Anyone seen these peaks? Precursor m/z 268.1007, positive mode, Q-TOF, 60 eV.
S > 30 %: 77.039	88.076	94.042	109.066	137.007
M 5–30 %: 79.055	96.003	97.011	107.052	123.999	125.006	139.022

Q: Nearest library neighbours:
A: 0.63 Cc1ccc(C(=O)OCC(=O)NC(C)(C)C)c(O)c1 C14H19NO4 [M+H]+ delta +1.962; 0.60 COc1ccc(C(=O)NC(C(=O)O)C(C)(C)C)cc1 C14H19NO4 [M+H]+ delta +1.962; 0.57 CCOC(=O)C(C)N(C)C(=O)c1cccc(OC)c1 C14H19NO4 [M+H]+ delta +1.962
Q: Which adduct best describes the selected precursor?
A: [M+H]+
Q: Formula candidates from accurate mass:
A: C13H17NO3S (+1.9 ppm), C10H18FNO4S (-2.4 ppm), C11H14FN5S (-7.4 ppm); 16 CHNOPSFCl formulas within 10 ppm
Q: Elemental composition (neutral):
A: C13H17NO3S
Q: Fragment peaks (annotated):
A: 137.007 C7H5OS+; 125.006 C6H5OS+; 123.999 C6H4OS+; 109.066 C7H9O+; 97.011 C5H5S+; 94.042 C6H6O+; 88.076 C4H10NO+; 77.039 C6H5+
Q: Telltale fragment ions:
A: 77.039 = phenyl
Q: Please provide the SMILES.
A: COc1ccc(SCC(=O)N2CCOCC2)cc1
